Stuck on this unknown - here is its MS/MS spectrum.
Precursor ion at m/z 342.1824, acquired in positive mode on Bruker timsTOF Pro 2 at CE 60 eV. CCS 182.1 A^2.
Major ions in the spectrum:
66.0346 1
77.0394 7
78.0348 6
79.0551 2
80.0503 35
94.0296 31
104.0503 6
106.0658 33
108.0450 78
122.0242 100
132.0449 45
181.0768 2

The [M+H]+ assignment implies a neutral mass of 342.1824 - 1.0073 = 341.1751 Da.
A 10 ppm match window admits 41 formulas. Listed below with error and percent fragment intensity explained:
C16H24FN3O4 +0.1 ppm, 99%
C17H28NO4P -1.4 ppm, 99%
C19H23N3O3 +3.5 ppm, 100%
The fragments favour C19H23N3O3 (+3.5 ppm; RDBE 10).
Given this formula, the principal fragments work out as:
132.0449 C8H6NO+, loss of C11H18N2O2
122.0242 C6H4NO2+, loss of C13H20N2O
108.0450 C6H6NO+, loss of C13H18N2O2
106.0658 C7H8N+, loss of C12H16N2O3
94.0296 C5H4NO+, loss of C14H20N2O2
80.0503 C5H6N+, loss of C14H18N2O3
77.0394 C6H5+, loss of C13H19N3O3; phenyl
Substructures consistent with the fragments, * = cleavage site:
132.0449 *Cc1ccccc1NC(*)=O
122.0242 *C(=O)c1cccnc1O
108.0450 *C(=O)c1cccnc1*
106.0658 *Cc1ccccc1N*
Thus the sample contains N-{2-[(2,6-dimethylmorpholin-4-yl)methyl]phenyl}-2-hydroxypyridine-3-carboxamide (C19H23N3O3), drawn as CC1CN(Cc2ccccc2NC(=O)c2cccnc2O)CC(C)O1.
